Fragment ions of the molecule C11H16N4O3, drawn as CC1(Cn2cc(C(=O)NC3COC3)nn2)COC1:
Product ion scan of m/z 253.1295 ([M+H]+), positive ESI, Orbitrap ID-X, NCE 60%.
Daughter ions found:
- Dominant: 84.0805; 68.0128; 67.0288; 56.0493; 43.0178; 41.0385
- Intermediate: 122.0472; 94.0649; 93.0445; 81.0445; 74.0598; 67.0541; 57.0333; 55.0541; 54.0337; 52.0181; 44.0494
